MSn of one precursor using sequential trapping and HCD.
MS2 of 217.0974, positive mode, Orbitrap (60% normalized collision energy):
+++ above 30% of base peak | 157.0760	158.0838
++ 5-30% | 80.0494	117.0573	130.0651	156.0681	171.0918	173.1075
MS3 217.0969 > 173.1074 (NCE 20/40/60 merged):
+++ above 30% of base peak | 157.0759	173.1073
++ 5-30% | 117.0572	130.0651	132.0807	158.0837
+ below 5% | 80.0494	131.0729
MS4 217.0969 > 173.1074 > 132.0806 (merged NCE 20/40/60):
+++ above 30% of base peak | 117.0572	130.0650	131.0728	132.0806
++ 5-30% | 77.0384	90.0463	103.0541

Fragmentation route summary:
C12H13N2O2+ -(CO2)-> C11H13N2+ -(C2H3N)-> C9H10N+
adduct: [M+H]+
formula: C12H12N2O2
smiles: Cc1cc(C(=O)O)c(C)n1-c1cccnc1
